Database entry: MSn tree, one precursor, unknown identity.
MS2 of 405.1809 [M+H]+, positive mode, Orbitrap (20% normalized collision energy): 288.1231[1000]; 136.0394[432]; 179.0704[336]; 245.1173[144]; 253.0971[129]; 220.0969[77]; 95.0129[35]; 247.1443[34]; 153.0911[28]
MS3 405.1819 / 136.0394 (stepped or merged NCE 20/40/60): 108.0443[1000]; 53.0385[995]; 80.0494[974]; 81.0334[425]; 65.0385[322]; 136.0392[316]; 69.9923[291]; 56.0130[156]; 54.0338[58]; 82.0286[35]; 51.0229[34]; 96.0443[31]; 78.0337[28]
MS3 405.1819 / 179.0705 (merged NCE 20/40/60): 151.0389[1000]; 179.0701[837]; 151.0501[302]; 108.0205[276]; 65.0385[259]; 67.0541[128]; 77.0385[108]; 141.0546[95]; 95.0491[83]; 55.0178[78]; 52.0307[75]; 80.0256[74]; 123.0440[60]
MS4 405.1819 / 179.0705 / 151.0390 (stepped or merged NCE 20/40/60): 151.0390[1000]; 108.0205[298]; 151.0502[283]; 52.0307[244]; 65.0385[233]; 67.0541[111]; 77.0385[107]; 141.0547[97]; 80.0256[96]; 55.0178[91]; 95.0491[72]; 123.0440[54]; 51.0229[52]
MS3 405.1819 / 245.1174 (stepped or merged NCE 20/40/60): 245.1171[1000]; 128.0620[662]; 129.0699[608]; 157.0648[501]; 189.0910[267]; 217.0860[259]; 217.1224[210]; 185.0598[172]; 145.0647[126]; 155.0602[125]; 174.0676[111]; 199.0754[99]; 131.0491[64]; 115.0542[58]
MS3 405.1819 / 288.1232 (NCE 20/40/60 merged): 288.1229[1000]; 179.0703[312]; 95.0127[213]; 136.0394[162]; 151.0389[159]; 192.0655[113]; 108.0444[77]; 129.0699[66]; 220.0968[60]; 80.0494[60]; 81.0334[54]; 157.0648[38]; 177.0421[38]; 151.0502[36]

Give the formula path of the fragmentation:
C24H25N2O4+, minus C17H19NO2 gives C7H6NO2+
C24H25N2O4+, minus C8H7N gives C16H18NO4+
formula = C24H24N2O4
smiles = CCOc1ccc(C(CNC(=O)c2ccco2)c2c[nH]c3ccccc23)cc1OC
